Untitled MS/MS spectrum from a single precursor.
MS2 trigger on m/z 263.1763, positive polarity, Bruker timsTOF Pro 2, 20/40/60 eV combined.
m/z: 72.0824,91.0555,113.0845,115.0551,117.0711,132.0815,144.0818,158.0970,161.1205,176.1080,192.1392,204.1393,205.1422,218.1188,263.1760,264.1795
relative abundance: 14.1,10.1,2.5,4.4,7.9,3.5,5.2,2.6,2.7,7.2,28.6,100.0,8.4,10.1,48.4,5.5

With [M+H]+ as the ion type, we get M = 263.1763 - 1.0073 = 262.1690.
Within 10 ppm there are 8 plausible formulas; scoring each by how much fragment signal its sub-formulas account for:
C8H22N8S +0.8 ppm, 5%
C12H23FN2O3 -0.9 ppm, 58%
C15H22N2O2 +3.4 ppm, 87%
C10H23ClN6 +6.7 ppm, 69%
C8H19FN8O +9.3 ppm, 87%
Parsimony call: C15H22N2O2 (+3.4 ppm, RDBE 6) beats C8H19FN8O, which covers the fragments equally but needs more heteroatom kinds.
Assigned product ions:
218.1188 C13H16NO2+, loss of dimethylamine or ethylamine (C2H7N)
204.1393 C13H18NO+, loss of C2H5NO
192.1392 C12H18NO+, loss of C3H5NO
176.1080 C11H14NO+, loss of morpholine (C4H9NO)
117.0711 C9H9+, loss of C6H14N2O2
91.0555 C7H7+, loss of C8H16N2O2; benzyl/tropylium
72.0824 C4H10N+, loss of C11H13NO2
Substructures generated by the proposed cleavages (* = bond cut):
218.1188 *CCOC(CNC(C)=O)C(*)c1ccccc1
204.1393 *CC1OCCN(CC)C1c1ccccc1
192.1392 *C1OCCN(CC)C1c1ccccc1
91.0555 *C(*)c1ccccc1
Identity: N-{[(2S,3S)-4-ethyl-3-phenylmorpholin-2-yl]methyl}acetamide, C15H22N2O2, structure CCN1CCOC(CNC(C)=O)C1c1ccccc1.
